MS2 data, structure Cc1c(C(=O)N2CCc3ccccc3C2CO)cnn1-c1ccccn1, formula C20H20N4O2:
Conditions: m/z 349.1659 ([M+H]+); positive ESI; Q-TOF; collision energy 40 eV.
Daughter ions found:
78.032   0.704 [C5H4N+]
145.041   0.627
186.065   1.000 [C10H8N3O+]
322.042   0.077
